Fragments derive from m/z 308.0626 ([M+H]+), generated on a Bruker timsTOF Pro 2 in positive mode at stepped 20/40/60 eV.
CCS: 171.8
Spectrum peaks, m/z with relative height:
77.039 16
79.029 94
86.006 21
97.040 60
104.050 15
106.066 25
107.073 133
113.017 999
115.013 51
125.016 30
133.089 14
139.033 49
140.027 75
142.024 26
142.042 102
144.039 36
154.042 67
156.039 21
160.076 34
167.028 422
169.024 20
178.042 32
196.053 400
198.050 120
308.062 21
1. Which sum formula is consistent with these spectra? C14H14ClN3OS
2. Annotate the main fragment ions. 196.053 C10H11ClNO+, 167.028 C7H7N2OS+, 154.042 C8H9ClN+, 142.042 C7H9ClN+, 140.027 C7H7ClN+, 113.017 C4H5N2S+, 107.073 C7H9N+, 79.029 C4H3N2+
3. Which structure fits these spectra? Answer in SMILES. Cc1ccc(NC(=O)CCSc2ncccn2)cc1Cl
